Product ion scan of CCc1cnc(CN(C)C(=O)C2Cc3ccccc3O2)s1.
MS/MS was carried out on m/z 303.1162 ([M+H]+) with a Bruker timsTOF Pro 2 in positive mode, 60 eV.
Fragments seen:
'126.036': 14 [C6H8NS+]
'119.049': 6 [C8H7O+]
'99.026': 81
'98.010': 8
'97.012': 18 [C5H5S+]
'93.057': 12
'91.054': 100 [C7H7+]
'85.012': 11
'70.996': 13
'65.039': 27 [C5H5+]
Collision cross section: 170.5
